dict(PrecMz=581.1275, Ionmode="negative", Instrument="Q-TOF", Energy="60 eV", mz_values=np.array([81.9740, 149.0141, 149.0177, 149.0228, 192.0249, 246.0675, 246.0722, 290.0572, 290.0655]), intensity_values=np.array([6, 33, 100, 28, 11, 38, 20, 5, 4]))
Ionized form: [2M-H]-
What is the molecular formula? C13H13N3O3S
Interpreted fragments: 192.0249 C8H6N3OS-, 149.0177 C7H5N2S-
Which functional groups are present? carboxylic acid, amide, pyridine, pyrrolidine
Putative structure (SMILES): C1C(C(=O)O)CCN1C(=O)c1cnc2snc(C)c2c1
